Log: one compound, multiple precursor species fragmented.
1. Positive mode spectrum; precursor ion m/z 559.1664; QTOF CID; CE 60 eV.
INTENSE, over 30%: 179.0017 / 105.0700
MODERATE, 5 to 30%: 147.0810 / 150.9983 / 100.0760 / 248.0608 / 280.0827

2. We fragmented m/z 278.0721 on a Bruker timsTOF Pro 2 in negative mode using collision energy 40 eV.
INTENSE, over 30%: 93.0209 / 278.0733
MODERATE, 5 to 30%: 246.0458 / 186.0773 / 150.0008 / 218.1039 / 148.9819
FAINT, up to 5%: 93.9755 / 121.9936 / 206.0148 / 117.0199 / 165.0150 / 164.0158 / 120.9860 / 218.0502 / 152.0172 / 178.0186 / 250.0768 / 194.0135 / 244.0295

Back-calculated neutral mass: 279.0796 from 559.1664 as [2M+H]+; 279.0794 from 278.0721 as [M-H]-.
Formula: C11H13N5O2S
Fragments: from the [M-H]- precursor, 246.0458 C10H8N5OS-, 206.0148 C7H4N5OS-, 150.0008 C7H4NOS-, 121.9936 C5H2N2S-, 93.9755 C4NS-
Smiles: COC1CCN(C(=O)c2csc(-c3nnc[nH]3)n2)C1
